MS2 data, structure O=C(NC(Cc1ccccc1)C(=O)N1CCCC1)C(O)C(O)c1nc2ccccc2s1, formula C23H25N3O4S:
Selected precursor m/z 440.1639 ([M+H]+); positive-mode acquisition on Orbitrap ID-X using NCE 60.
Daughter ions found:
72.0807  100
98.0600  3
120.0808  15
146.0601  5
148.0216  93
164.0166  3
165.0245  5
166.0324  3
176.0168  40
178.0324  5
180.0117  9
194.0273  66
